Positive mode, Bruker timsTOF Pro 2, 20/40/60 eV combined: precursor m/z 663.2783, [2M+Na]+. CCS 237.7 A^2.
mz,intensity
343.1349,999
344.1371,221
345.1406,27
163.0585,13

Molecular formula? C16H18F2N4O
Candidate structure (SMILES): C(=O)(CCc1nnc[nH]1)NC1(c2ccc(F)cc2F)CCCC1
